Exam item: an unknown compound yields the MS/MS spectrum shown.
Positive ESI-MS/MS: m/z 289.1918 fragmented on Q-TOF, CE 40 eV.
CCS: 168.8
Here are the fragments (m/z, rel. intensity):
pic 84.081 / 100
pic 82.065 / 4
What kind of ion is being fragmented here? [M+H]+. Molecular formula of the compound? C17H24N2O2. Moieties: amide; tertiary amine; benzene ring; pyrrolidine. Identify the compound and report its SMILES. CN1CCCC1C(=O)NCC1CCOC1c1ccccc1.
